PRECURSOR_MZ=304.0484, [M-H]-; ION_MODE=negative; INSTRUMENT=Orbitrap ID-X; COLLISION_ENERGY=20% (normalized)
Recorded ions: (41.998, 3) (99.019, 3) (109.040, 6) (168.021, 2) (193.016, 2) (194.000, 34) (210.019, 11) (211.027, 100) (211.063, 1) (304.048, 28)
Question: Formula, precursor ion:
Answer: C14H11ClN3O3-
Question: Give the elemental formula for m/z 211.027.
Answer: C9H8ClN2O2-
Question: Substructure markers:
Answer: 41.998 = cyanate
Question: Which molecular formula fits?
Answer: C14H12ClN3O3
Question: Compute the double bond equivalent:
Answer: 10
Question: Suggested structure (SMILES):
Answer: O=C(CNC(=O)c1ccc(Cl)cc1)NN=Cc1ccoc1
